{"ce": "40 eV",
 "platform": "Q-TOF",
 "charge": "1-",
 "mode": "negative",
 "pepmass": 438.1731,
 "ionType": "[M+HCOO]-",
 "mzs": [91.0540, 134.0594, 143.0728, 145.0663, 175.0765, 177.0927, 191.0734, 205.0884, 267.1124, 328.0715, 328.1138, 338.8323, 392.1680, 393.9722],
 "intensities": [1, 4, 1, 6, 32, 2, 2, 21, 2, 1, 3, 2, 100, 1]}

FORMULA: C21H25F2NO4
SMILES: c1(C2(CNC(=O)C3CCCC4C3C4(F)F)CCOCC2)ccc2c(c1)OCO2
